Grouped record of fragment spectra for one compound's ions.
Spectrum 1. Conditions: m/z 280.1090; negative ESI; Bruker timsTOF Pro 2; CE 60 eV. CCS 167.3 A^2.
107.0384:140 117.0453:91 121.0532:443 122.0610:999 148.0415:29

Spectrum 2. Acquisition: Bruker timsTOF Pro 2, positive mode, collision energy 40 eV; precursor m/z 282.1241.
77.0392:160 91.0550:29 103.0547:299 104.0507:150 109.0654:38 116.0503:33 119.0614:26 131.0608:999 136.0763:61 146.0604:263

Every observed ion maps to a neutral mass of 281.1163 from 280.1090 as [M-H]-; 281.1168 from 282.1241 as [M+H]+.
{"formula": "C16H15N3O2", "fragments": "from the [M-H]- precursor, 122.0610 C7H8NO-; 121.0532 C7H7NO-; 117.0453 C7H5N2-; 107.0384 C6H5NO-", "smiles": "Cc1cccc(NC(=O)Cn2ncc3ccccc32)c1O", "name": "N-(2-hydroxy-3-methylphenyl)-2-(1H-indazol-1-yl)acetamide"}
